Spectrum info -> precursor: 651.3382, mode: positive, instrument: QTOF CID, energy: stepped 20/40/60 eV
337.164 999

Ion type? [2M+Na]+. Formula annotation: C17H22N4O2. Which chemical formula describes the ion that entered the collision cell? C34H44N8NaO4+.
